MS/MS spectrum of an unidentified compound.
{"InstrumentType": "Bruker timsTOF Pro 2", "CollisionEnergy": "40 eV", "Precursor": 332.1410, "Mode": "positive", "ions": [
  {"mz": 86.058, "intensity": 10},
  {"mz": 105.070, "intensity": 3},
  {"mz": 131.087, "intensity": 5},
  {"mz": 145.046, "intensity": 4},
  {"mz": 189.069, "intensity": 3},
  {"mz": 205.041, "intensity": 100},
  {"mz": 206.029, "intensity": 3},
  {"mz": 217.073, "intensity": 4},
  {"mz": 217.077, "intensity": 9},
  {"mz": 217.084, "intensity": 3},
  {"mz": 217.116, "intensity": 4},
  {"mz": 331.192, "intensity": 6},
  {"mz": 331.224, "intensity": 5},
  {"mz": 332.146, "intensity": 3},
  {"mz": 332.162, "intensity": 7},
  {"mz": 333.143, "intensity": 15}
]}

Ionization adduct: [M+Na]+. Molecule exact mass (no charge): 309.1511. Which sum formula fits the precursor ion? C15H23N3NaO2S+. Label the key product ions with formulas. 205.041 C8H10N2NaOS+, 86.058 C4H8NO+. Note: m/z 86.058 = C4H8NO+. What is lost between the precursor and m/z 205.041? C7H13NO. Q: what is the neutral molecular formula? C15H23N3O2S. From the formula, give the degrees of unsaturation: 6. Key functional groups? amide. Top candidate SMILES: C(=O)(NCC1CCCC1)C(C)(C)NC(=O)c1cc(C)sn1. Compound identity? N-(cyclopentylmethyl)-2-methyl-2-[(5-methyl-1,2-thiazol-3-yl)formamido]propanamide.
